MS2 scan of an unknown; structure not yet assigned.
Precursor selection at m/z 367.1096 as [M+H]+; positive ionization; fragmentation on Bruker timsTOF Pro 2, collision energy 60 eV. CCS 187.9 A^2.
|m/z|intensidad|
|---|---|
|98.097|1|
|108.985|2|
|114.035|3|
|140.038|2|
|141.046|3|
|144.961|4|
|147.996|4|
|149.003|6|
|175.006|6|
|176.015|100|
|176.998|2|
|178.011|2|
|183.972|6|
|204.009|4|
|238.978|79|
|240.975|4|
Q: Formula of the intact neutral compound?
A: C17H20Cl2N4O
Q: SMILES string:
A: CN(C)CC1CCN(C(=O)c2ccn(-c3ccc(Cl)c(Cl)c3)n2)C1
